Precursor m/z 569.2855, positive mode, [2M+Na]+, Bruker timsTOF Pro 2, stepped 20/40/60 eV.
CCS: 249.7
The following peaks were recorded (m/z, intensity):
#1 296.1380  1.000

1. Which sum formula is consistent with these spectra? C15H19N3O2
2. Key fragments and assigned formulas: 296.1380 C15H19N3NaO2+
